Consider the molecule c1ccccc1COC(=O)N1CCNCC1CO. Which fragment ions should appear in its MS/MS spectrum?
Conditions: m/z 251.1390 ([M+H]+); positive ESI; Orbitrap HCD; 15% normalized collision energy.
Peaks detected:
85.0760 ; intensité 2 [C4H9N2+] | 91.0542 ; intensité 100 [C7H7+] | 99.0916 ; intensité 6 [C5H11N2+] | 115.0866 ; intensité 5 [C5H11N2O+] | 143.0816 ; intensité 2 [C6H11N2O2+] | 207.1493 ; intensité 67 [C12H19N2O+] | 251.1391 ; intensité 27 [C13H19N2O3+]
